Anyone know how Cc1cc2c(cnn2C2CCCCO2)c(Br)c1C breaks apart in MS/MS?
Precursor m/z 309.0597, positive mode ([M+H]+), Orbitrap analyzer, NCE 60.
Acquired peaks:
small, <5%: 57.0332 [C3H5O+],119.0726,170.9550
medium, 5-30%: 43.0176 [C2H3O+],57.0695 [C4H9+],67.0538 [C5H7+],131.0600,145.0757 [C9H9N2+],225.0022 [C9H10BrN2+]
large, >30%: 85.0644 [C5H9O+],146.0835 [C9H10N2+]
